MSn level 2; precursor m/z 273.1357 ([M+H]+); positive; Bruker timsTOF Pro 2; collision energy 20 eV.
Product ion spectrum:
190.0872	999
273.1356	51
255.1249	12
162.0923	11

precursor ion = C14H17N4O2+
formula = C14H16N4O2
rdbe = 9
groups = carboxylic acid; tertiary amine; benzene ring
smiles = Cn1cnnc1CN1Cc2ccccc2C(C(=O)O)C1
